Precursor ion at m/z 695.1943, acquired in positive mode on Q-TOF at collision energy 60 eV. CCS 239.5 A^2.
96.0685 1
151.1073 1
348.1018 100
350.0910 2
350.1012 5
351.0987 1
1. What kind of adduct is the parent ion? [2M+H]+
2. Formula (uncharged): C16H17N3O4S
3. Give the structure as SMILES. O=C1OCc2ccc(S(=O)(=O)NCC3CCc4nccn4C3)cc21
